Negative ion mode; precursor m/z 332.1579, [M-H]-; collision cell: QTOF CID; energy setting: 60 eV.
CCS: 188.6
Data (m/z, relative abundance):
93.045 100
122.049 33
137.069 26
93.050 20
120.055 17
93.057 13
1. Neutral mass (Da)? 333.1653
2. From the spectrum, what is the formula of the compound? C18H21F2N3O
3. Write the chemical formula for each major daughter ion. 122.049 C6H6N2O-; 120.055 C6H6N3-; 93.057 C6H7N-; 93.045 C5H5N2-
4. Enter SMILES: CCc1[nH]ncc1C(=O)N1CCC(Cc2cc(F)cc(F)c2)CC1
